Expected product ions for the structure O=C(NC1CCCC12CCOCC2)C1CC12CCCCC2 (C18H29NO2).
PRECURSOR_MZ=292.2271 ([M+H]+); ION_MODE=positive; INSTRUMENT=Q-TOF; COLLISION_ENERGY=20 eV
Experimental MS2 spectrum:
Weak (0-5%): 109.101 154.123 139.110
Medium (5-30%): 119.086
Strong (30-100%): 137.097 292.228 156.139
